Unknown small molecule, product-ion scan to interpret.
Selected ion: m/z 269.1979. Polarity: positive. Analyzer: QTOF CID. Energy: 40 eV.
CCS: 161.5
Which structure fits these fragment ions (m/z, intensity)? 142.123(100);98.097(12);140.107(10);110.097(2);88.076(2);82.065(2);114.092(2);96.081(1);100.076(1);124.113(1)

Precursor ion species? [M+H]+. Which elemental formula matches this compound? C13H24N4O2. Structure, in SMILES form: C1CN(CCO)CCC1CNCc1noc(CC)n1.
